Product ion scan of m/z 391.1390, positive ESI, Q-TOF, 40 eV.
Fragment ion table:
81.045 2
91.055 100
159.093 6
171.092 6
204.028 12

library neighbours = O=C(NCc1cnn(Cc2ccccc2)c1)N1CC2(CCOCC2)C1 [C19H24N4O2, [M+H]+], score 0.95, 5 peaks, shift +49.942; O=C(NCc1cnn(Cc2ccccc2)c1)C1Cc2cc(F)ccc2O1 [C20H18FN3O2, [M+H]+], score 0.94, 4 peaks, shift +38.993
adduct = [M+H]+
formula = C19H17F3N4O2
smiles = c1(C(=O)NCc2cnn(Cc3ccccc3)c2)cccnc1OCC(F)(F)F
